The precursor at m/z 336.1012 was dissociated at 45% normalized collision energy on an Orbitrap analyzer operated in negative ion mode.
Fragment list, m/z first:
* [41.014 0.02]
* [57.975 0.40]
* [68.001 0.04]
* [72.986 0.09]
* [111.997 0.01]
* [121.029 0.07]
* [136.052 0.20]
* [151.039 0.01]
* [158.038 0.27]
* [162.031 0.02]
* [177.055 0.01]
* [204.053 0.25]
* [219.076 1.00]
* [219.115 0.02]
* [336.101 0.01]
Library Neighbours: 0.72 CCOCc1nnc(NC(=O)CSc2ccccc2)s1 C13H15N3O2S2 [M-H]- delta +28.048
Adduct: [M-H]-
Formula: C15H19N3O4S
Precursor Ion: C15H18N3O4S-
Smiles: CCOCc1nnc(NC(=O)Cc2ccc(OC)c(OC)c2)s1
